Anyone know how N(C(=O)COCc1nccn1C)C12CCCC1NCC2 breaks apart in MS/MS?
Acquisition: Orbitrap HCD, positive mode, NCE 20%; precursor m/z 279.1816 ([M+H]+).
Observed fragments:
```text
(95.060,35) <C5H7N2+>
(97.076,8) <C5H9N2+>
(153.066,26) <C7H9N2O2+>
(169.134,3) <C9H17N2O+>
(183.113,12) <C9H15N2O2+>
(197.128,8) <C10H17N2O2+>
(234.112,3) <C11H14N4O2+>
(279.181,100) <C14H23N4O2+>
```
